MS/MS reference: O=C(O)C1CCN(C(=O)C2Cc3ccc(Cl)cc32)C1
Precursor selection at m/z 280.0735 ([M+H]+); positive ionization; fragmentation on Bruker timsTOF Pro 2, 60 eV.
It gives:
5 to 30%: m/z 101.0399 [C8H5+] / 131.0738 [C9H9N+]
over 30%: m/z 77.0398 [C6H5+] / 102.0473 [C8H6+] / 103.0552 [C8H7+] / 104.0623 [C8H8+] / 130.0663 [C9H8N+] / 139.0314 [C8H8Cl+]
Ion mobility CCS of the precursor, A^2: 163.0
